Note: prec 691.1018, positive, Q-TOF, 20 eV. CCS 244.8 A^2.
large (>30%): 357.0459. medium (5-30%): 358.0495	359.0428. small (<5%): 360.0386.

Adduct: [2M+Na]+
Formula: C14H14N4O2S2
